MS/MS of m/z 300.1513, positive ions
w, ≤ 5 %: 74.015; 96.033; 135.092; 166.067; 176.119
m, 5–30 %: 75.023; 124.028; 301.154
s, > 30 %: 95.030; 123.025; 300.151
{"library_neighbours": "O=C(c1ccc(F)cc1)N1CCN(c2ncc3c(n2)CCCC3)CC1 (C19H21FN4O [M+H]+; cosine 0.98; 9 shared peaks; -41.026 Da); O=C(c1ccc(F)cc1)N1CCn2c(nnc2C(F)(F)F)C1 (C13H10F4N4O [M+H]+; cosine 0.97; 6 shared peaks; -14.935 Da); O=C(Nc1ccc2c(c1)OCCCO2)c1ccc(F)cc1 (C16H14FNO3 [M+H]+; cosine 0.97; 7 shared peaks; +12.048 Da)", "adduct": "[M+H]+", "neutral_mass": "299.1434", "formula": "C17H18FN3O", "precursor_ion": "C17H19FN3O+", "fragments": "166.067 C9H9FNO+; 123.025 C7H4FO+; 95.030 C6H4F+; 75.023 C6H3+", "rdbe": "10", "smiles": "Cc1cccc(N2CCN(C(=O)c3ccc(F)cc3)CC2)n1", "instrument": "Bruker timsTOF Pro 2", "collision_energy": "20/40/60 eV combined", "ccs": "166.6"}
